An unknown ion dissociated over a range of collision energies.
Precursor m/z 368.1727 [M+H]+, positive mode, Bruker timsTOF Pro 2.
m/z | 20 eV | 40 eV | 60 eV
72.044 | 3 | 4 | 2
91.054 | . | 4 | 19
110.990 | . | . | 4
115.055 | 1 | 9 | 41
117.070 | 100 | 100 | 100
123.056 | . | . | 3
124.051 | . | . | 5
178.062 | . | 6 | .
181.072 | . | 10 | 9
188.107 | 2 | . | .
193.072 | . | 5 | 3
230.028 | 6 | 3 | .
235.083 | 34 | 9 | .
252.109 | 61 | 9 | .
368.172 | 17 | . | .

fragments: 252.109 C10H14N5O3+; 235.083 C10H11N4O3+; 181.072 C7H9N4O2+; 117.070 C9H9+; 115.055 C9H7+; 91.054 C7H7+
formula: C19H21N5O3
name: N-(2,3-dihydro-1H-inden-1-yl)-3-(1,3-dimethyl-2,6-dioxo-2,3,6,7-tetrahydro-1H-purin-7-yl)propanamide
smiles: c1cccc2c1C(NC(=O)CCn1cnc3c1c(=O)n(C)c(=O)n3C)CC2
